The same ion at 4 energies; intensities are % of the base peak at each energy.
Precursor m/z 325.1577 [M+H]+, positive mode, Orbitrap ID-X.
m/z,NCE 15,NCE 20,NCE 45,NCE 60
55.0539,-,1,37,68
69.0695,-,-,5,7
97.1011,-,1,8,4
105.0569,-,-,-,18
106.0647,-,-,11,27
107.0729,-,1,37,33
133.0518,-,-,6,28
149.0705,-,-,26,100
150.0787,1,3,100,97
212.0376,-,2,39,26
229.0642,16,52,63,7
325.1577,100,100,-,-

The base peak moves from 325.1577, C16H25N2O3S+, at the lowest energy to 149.0705, C8H9N2O+, at the highest.
Question: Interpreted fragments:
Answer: 229.0642 C9H13N2O3S+; 212.0376 C9H10NO3S+; 150.0787 C8H10N2O+; 149.0705 C8H9N2O+; 133.0518 C8H7NO+; 107.0729 C7H9N+; 106.0647 C7H8N+; 105.0569 C7H7N+
Question: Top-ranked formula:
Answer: C16H24N2O3S
Question: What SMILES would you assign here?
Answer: CN(c1ccc(C(=O)NC2CCCCCC2)cc1)S(C)(=O)=O
